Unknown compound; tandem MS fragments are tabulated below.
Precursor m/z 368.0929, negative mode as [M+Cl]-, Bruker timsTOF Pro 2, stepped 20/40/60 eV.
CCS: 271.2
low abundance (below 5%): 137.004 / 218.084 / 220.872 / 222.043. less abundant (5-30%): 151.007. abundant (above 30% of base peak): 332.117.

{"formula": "C17H20ClN3O2", "smiles": "N#Cc1ccc(NC(=O)CCN2CCOCC3(CC3)C2)cc1Cl"}
